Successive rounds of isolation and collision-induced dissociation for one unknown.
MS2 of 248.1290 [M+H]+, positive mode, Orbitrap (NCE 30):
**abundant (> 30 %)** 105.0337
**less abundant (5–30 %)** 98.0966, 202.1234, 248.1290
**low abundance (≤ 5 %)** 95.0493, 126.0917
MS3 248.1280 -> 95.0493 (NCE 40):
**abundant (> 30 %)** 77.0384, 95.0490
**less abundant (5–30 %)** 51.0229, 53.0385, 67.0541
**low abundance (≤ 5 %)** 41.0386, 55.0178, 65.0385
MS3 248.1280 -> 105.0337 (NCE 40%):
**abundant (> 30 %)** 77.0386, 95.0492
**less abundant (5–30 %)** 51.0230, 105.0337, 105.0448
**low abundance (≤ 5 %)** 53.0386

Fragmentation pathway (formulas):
C14H18NO3+ -(C8H11NO2)-> C6H7O+
C14H18NO3+ -(C7H13NO2)-> C7H5O+
- Which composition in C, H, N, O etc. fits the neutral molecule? C14H17NO3
- Tentative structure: CC1(C(=O)O)CCN(C(=O)c2ccccc2)CC1
- Molecule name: 1-benzoyl-4-methylpiperidine-4-carboxylic acid
